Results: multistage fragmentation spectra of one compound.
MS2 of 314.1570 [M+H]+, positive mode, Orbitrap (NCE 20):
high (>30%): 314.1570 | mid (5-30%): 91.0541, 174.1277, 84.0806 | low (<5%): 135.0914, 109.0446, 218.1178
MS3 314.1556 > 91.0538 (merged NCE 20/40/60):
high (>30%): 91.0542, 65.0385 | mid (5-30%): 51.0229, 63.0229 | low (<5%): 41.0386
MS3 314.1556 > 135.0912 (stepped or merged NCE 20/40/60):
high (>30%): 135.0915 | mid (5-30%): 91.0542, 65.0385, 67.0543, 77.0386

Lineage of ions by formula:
C19H24NOS+ -(C12H17NOS)-> C7H7+
{"formula": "C19H23NOS", "smiles": "c1cccc(CN2CCC(Oc3ccc(SC)cc3)CC2)c1"}
